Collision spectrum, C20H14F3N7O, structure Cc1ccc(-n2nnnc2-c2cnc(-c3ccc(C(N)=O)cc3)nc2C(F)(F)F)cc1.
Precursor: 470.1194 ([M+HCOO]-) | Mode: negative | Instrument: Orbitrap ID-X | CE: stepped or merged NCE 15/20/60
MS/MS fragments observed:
strong (>30%): 44.9976
medium (5-30%): 424.1132 426.1291
weak (<5%): 41.9980 68.9951 131.0606 328.1190
